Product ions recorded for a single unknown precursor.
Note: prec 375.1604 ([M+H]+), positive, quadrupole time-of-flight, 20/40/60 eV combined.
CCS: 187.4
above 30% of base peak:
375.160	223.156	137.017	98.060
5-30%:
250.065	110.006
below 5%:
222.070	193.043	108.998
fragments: 223.156 C11H19N4O+; 137.017 C6H5N2S+; 98.060 C5H8NO+
formula: C17H22N6O2S
rdbe: 10
smiles: CC(C)Cn1ncnc1CN1CCOCC1c1nc(-c2cccs2)no1
